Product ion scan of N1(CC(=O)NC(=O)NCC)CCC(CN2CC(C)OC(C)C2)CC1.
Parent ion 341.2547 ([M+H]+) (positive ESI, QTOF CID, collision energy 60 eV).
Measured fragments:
Large, over 30%: 181.098 [C9H13N2O2+],155.119 [C8H15N2O+],110.097 [C7H12N+]. Medium, 5 to 30%: 153.103 [C8H13N2O+],138.092 [C8H12NO+],112.113 [C7H14N+],128.107 [C7H14NO+],82.066 [C5H8N+],98.097 [C6H12N+],99.056 [C4H7N2O+].
